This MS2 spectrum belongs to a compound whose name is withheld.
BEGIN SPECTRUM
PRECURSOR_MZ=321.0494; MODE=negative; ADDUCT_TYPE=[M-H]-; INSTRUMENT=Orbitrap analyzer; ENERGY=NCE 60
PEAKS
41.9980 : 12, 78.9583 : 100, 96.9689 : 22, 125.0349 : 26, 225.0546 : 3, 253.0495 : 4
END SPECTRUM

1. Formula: C10H15N2O8P
2. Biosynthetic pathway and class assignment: Carbohydrates > Nucleosides > Pyrimidine nucleos(t)ides
3. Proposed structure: Cc1cn(C2CC(O)C(COP(=O)(O)O)O2)c(=O)[nH]c1=O
4. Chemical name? 5'-Thymidylic acid
5. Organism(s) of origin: Homo sapiens, Escherichia coli
